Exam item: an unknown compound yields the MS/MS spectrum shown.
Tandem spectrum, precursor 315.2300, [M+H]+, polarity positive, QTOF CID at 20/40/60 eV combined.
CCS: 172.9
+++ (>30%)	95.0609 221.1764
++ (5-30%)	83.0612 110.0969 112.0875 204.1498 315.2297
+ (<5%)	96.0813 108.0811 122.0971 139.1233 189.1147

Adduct [M+H]+ -> M = 315.2300 - 1.0073 = 314.2227 Da
Candidates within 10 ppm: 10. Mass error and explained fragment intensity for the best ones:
C14H27FN6O -1.0 ppm, 98%
C17H26N6 +2.6 ppm, 100%
C14H30N6S -8.1 ppm, 97%
Going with C17H26N6 here - most fragments fit it, +2.6 ppm off, RDBE 8.
Explained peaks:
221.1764 C12H21N4+, loss of C5H6N2
112.0875 C5H10N3+, loss of C12H17N3
110.0969 C7H12N+, loss of C10H15N5
95.0609 C5H7N2+, loss of C12H20N4
83.0612 C4H7N2+, loss of C13H20N4
Annotation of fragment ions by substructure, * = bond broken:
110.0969 *C1CC12CCNCC2
Result: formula C17H26N6, SMILES c1(C)n[nH]cc1CN(Cc1nccn1C)C1CC12CCNCC2
